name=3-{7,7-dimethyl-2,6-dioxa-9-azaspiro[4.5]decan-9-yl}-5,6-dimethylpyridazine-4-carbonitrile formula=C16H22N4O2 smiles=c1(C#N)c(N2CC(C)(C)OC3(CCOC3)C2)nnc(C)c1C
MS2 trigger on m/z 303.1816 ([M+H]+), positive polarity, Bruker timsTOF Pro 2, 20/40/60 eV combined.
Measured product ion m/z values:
83.049/0.191 [C5H7O+]
149.083/0.084 [C7H9N4+]
161.083/0.172 [C8H9N4+]
173.084/0.075 [C9H9N4+]
187.099/0.054 [C10H11N4+]
199.099/0.050 [C11H11N4+]
201.114/0.058 [C11H13N4+]
203.130/0.181 [C11H15N4+]
215.130/0.068 [C12H15N4+]
231.125/0.055 [C12H15N4O+]
285.171/0.115 [C16H21N4O+]
303.182/1.000 [C16H23N4O2+]
CCS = 169.4
